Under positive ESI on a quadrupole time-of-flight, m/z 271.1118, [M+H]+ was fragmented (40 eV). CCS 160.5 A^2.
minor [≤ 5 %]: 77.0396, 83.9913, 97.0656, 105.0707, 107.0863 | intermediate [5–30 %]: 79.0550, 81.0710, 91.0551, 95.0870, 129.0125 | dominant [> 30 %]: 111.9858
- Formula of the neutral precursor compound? C12H18N2O3S
- Identify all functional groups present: amide; alcohol; thiazole
- Identify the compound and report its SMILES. O=C(NC(CCO)C1CCOCC1)c1cscn1
- Compound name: N-[3-hydroxy-1-(oxan-4-yl)propyl]-1,3-thiazole-4-carboxamide
